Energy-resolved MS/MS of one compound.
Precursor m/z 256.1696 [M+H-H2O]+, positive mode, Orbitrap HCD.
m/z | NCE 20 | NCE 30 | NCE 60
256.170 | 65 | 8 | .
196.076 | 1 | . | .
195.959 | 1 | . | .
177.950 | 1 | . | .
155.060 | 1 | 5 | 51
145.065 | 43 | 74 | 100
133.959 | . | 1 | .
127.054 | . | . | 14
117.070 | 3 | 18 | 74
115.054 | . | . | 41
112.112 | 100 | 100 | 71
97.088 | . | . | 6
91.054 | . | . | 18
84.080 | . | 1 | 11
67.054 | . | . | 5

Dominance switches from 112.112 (C7H14N+) to 145.065 (C10H9O+) across the collision energy range.
- Identify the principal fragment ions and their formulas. 145.065 C10H9O+; 127.054 C10H7+; 117.070 C9H9+; 115.054 C9H7+; 112.112 C7H14N+; 91.054 C7H7+; 84.080 C5H10N+
- Write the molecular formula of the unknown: C17H23NO2
- Compound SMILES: c1cccc(C2CC2C(=O)N2CCCC2C(C)(C)O)c1
